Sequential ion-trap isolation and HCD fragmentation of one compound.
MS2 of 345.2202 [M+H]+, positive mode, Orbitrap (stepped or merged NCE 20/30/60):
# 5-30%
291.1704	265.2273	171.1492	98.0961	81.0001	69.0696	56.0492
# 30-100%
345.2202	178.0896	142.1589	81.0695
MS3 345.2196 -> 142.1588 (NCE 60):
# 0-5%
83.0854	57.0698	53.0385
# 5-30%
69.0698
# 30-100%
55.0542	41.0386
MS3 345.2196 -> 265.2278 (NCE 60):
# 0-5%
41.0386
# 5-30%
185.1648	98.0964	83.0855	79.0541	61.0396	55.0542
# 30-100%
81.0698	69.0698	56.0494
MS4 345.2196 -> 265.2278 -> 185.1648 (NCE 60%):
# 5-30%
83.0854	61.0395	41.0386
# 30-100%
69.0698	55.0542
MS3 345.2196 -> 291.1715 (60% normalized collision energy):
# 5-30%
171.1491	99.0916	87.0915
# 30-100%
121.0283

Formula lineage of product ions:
C17H33N2O3S+ -(C8H13NO3S)-> C9H20N+
C17H33N2O3S+ -(CH4O2S)-> C16H29N2O+ -(C6H8)-> C10H21N2O+
1. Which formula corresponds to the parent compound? C17H32N2O3S
2. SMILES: CC1CCCCC1CCNC(=O)NC1CCCC(S(C)(=O)=O)C1
